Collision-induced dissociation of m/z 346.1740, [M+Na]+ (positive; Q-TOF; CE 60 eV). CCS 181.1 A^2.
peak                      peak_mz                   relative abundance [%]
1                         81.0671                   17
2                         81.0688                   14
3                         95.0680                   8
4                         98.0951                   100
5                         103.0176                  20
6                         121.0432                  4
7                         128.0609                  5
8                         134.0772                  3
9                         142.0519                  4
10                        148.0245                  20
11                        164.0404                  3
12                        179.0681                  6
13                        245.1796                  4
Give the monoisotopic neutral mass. 323.1845. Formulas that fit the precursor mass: C16H31ClFNS (-0.6 ppm), C16H25N3O4 (+0.8 ppm), C14H24F3N3O2 (+8.4 ppm); 24 CHNOPSFCl formulas within 10 ppm. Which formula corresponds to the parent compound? C16H25N3O4. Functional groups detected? amide; methoxy. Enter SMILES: COC1(c2nc(C3(NC(C)=O)CCCCC3)no2)CCOCC1. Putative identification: N-{1-[5-(4-methoxyoxan-4-yl)-1,2,4-oxadiazol-3-yl]cyclohexyl}acetamide.
